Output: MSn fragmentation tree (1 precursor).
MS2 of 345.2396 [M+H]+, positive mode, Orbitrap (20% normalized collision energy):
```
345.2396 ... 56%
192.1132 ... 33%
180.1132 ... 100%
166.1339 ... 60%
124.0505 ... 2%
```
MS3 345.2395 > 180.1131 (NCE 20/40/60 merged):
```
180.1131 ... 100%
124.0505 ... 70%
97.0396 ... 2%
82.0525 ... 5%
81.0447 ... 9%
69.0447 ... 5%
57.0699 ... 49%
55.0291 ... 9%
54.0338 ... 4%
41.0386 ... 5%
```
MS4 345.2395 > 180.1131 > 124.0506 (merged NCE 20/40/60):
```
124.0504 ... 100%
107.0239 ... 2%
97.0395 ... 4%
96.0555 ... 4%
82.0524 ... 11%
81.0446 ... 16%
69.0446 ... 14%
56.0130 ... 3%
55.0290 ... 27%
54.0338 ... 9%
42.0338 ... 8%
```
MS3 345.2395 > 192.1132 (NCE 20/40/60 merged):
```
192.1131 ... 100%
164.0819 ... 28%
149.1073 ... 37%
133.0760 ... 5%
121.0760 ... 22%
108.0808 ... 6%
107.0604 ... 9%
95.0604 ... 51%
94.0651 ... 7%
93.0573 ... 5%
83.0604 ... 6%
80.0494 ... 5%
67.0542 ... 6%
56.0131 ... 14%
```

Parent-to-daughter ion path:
C18H29N6O+ -(C9H15N3)-> C9H14N3O+ -(C4H8)-> C5H6N3O+
C18H29N6O+ -(C8H15N3)-> C10H14N3O+
FORMULA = C18H28N6O
SMILES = Cc1c(NC(=O)N2CCC(c3ccnn3C)CC2)cnn1CC(C)C
